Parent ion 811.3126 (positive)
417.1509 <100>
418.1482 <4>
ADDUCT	[2M+Na]+
FORMULA	C19H21F3N4O2
INSTRUMENT	Bruker timsTOF Pro 2
COLLISION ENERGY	20 eV
CCS	258.0
